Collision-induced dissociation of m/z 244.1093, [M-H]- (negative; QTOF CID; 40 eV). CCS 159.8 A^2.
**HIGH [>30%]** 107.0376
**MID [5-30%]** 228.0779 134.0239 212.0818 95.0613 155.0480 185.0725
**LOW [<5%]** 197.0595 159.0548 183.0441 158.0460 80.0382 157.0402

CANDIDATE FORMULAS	C5H17ClFN7O (-0.6 ppm), C13H15N3O2 (+0.6 ppm), C8H15F4N3O (+5.9 ppm), C11H20NO3P (-6.1 ppm); 10 CHNOPSFCl formulas within 10 ppm
FORMULA	C13H15N3O2
PRECURSOR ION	C13H14N3O2-
FRAGMENTS	228.0779 C12H10N3O2-; 134.0239 C7H4NO2-; 107.0376 C6H5NO-
SMILES	CCc1cc(C(=O)Nc2ccccc2OC)[nH]n1
NAME	3-ethyl-N-(2-methoxyphenyl)-1H-pyrazole-5-carboxamide
